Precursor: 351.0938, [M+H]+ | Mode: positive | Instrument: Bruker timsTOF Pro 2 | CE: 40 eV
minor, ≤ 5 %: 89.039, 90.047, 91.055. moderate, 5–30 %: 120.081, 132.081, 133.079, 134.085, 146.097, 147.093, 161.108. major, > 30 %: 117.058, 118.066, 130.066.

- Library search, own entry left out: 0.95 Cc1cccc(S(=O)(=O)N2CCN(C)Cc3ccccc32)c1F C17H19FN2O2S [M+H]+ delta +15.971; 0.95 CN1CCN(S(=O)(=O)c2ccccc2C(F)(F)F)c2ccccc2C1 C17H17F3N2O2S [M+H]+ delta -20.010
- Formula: C17H19ClN2O2S
- Peak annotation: 161.108 C10H13N2+, 146.097 C10H12N+, 132.081 C9H10N+, 130.066 C9H8N+, 120.081 C8H10N+, 118.066 C8H8N+, 117.058 C8H7N+, 91.055 C7H7+
- Can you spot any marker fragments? 91.055 = benzyl/tropylium
- Rings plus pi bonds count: 9
- Detected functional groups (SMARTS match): tertiary amine; aniline nitrogen; sulfonamide; benzene ring; aryl chloride
- Inferred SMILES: c1ccc2c(c1)N(S(=O)(=O)c1cc(Cl)ccc1C)CCN(C)C2
- Identify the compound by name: 1-(5-chloro-2-methylbenzenesulfonyl)-4-methyl-2,3,4,5-tetrahydro-1H-1,4-benzodiazepine
